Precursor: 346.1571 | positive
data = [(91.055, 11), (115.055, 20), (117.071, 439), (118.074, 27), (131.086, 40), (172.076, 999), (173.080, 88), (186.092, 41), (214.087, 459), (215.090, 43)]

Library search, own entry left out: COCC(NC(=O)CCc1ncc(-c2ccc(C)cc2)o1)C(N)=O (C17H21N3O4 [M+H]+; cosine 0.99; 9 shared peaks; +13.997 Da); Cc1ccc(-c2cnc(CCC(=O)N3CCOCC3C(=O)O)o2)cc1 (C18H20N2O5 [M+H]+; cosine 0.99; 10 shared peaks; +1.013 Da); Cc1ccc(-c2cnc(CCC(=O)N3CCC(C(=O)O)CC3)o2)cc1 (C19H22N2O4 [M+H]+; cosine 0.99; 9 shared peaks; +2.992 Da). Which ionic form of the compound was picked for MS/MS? [M+H]+. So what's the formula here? C18H20FN3O3. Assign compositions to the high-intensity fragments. 172.076 C8H11FNO2+. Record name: (2S,4R)-4-fluoro-1-{3-[5-(4-methylphenyl)-1,3-oxazol-2-yl]propanoyl}pyrrolidine-2-carboxamide. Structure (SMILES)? Cc1ccc(-c2cnc(CCC(=O)N3CC(F)CC3C(N)=O)o2)cc1. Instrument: Bruker timsTOF Pro 2. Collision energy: 40 eV. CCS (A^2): 183.2.
